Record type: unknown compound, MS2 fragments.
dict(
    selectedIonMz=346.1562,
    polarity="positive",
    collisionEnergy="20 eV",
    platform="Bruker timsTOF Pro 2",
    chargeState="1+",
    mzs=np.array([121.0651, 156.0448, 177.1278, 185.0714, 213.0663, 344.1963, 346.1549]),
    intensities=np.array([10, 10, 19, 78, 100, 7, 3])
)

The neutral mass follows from [M+H]+ as 346.1562 - 1.0073 = 345.1489 Da.
Accurate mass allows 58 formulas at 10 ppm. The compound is C21H19N3O2 (+3.5 ppm, 14 rings plus double bonds).
The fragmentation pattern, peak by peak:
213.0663 C12H9N2O2+, loss of C9H11N
185.0714 C11H9N2O+, loss of C10H11NO
156.0448 C10H6NO+, loss of C11H14N2O
Best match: O=C(NCC(=O)N1CCCc2ccccc21)c1cccc2cccnc12 [C21H19N3O2]
